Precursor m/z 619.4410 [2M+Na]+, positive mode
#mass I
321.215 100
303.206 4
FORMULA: C16H30N2O3
FRAGMENTS: 321.215 C16H30N2NaO3+
INSTRUMENT: Bruker timsTOF Pro 2
COLLISION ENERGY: 60 eV
CCS: 258.1
